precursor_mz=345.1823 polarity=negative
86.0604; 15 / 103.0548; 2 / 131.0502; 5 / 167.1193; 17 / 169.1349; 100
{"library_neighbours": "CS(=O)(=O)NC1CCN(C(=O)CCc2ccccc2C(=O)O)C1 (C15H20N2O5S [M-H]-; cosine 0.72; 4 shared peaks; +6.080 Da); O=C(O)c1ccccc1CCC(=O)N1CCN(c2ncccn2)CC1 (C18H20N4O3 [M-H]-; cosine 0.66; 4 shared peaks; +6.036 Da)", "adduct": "[M-H]-", "neutral_mass": "346.1893", "candidate_formulas": "C10H28FN6O4P (+0.6 ppm), C19H26N2O4 (+0.9 ppm), C14H26F4N2O3 (+4.7 ppm), C17H31FN2S2 (-4.9 ppm); 38 CHNOPSFCl formulas within 10 ppm", "formula": "C19H26N2O4", "fragments": "169.1349 C9H17N2O-; 167.1193 C9H15N2O-; 131.0502 C9H7O-; 86.0604 C4H8NO-", "smiles": "CC(C)C(=O)NC1CCCN(C(=O)CCc2ccccc2C(=O)O)C1", "instrument": "Bruker timsTOF Pro 2", "collision_energy": "40 eV", "ccs": "182.4"}
